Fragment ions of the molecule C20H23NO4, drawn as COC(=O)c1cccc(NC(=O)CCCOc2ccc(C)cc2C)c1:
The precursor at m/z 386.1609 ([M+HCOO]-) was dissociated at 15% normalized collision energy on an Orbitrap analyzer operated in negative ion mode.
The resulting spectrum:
- LARGE (> 30 %): 121.066 [C8H9O-]
- MEDIUM (5–30 %): 44.998 [CHO2-],340.155 [C20H22NO4-]
